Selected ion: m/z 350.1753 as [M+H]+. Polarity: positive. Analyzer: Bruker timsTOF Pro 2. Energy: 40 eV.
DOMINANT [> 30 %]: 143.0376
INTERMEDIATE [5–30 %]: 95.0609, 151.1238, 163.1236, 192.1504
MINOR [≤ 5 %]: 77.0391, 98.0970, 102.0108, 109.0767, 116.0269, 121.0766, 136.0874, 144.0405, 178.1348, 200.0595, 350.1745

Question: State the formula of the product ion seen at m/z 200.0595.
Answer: C8H11ClN3O+
Question: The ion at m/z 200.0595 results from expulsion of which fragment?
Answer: C9H14N2
Question: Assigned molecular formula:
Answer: C17H24ClN5O
Question: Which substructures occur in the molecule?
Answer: amide, pyrrolidine, pyrazole, aryl chloride
Question: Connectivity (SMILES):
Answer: Cc1nn(CC(=O)N2CC(c3cnn(C)c3)C(C)(C)C2)c(C)c1Cl
